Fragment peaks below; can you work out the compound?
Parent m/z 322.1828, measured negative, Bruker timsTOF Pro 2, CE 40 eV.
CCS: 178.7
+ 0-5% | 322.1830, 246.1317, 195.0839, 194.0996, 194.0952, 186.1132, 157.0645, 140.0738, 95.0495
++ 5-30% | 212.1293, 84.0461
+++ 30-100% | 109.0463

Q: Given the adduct [M-H]-, what is the neutral mass? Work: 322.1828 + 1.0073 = 323.1901 Da.
Got 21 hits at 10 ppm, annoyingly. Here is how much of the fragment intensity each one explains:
C11H26FN7OS -0.9 ppm, 95%
C18H26FNO3 +1.3 ppm, 99%
C12H27FN5O2P +4.4 ppm, 93%
C11H23F2N7O2 +6.0 ppm, 93%
C18H26FNO3 is favoured by the fragmentation data (+1.3 ppm; RDBE 6).
Main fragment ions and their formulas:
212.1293 C11H18NO3-, loss of C7H7F
186.1132 C9H16NO3-, loss of C9H9F
109.0463 C7H6F-, loss of C11H19NO3
95.0495 C6H7O-, loss of C12H18FNO2
84.0461 C4H6NO-, loss of C14H19FO2
These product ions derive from c1cc(F)cc(CC(C)CC(=O)NC2(CCO)CCOCC2)c1, molecular formula C18H26FNO3.
